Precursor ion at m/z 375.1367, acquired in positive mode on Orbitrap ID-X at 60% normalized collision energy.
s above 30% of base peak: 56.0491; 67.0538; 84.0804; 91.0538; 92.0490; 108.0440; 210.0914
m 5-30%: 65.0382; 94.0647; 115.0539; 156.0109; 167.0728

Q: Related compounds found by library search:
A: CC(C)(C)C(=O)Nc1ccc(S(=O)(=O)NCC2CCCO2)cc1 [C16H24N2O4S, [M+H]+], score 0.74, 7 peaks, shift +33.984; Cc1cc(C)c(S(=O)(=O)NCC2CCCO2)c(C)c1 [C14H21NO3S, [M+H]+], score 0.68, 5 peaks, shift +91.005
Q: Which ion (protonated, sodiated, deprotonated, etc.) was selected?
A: [M+H]+
Q: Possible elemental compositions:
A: C14H20ClF5N4 (-0.6 ppm), C19H22N2O4S (-1.6 ppm), C21H23ClO4 (+2.5 ppm), C27H18O2 (-3.4 ppm), C19H20ClFN4O (-4.1 ppm); 61 CHNOPSFCl formulas within 5 ppm
Q: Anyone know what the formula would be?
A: C19H22N2O4S
Q: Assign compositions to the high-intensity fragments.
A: 210.0914 C14H12NO+; 92.0490 C6H6N+; 91.0538 C7H7+; 84.0804 C5H10N+; 56.0491 C3H6N+
Q: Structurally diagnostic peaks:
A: 91.0538 = benzyl/tropylium
Q: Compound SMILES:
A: O=C(Cc1ccccc1)Nc1ccc(S(=O)(=O)NCC2CCCO2)cc1
